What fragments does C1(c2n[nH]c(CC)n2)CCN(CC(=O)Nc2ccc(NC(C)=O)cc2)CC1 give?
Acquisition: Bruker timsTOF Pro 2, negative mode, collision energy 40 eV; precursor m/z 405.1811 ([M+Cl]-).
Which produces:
Strong (above 30% of base peak): [149.0723 [C8H9N2O-] / 191.1302 [C10H15N4-] / 327.1938 [C17H23N6O-] / 369.2036 [C19H25N6O2-]]
Medium (5-30%): [370.2123 [C19H26N6O2-]]
Weak (below 5%): [135.0794 / 219.1272]
CCS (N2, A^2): 207.3
